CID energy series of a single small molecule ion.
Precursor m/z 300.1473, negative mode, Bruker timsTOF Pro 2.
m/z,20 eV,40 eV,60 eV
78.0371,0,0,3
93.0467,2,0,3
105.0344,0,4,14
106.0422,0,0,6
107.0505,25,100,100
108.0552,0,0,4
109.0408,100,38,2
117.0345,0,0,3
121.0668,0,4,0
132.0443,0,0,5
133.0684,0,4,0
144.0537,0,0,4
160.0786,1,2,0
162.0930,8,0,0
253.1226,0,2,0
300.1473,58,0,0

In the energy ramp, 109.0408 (C5H5N2O-) starts as the base peak and 107.0505 (C7H7O-) ends as it.
Question: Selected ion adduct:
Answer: [M-H]-
Question: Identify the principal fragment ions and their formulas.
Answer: 109.0408 C5H5N2O-; 107.0505 C7H7O-; 105.0344 C7H5O-
Question: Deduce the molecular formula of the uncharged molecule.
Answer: C15H19N5O2
Question: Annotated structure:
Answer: Cc1ccc2c(c1)CN(Cc1cn(CC(N)=O)nn1)CCO2
